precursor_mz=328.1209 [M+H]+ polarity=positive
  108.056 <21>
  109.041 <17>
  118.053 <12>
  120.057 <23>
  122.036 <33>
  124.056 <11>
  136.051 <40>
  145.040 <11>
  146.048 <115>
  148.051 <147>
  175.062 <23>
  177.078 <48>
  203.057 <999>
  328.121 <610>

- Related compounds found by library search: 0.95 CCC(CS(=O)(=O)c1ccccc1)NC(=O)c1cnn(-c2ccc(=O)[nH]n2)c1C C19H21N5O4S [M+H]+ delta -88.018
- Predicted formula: C16H14FN5O2
- Give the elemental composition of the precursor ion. C16H15FN5O2+
- Write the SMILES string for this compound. Cc1ccc(F)c(NC(=O)c2cnn(-c3ccc(=O)[nH]n3)c2C)c1
- Instrument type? Bruker timsTOF Pro 2
- Energy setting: 20/40/60 eV combined
- Collision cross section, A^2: 180.2
